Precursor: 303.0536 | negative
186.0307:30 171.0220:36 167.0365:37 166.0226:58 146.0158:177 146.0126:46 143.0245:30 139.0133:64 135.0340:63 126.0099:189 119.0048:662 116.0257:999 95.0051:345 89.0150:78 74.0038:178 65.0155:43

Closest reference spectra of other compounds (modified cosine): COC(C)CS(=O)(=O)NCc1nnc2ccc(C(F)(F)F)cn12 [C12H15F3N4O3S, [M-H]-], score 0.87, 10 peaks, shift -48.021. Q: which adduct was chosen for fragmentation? [M-H]-. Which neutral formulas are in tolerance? C11H11F3N4OS (+1.0 ppm), C9H14ClN6O2P (+1.4 ppm), C13H17FO3S2 (+1.8 ppm), C8H9F5N4O3 (+4.6 ppm); 66 CHNOPSFCl formulas within 10 ppm. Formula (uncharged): C11H11F3N4OS. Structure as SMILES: CSCC(=O)NCc1nnc2ccc(C(F)(F)F)cn12. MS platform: Bruker timsTOF Pro 2. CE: 60 eV. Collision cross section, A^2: 159.0.
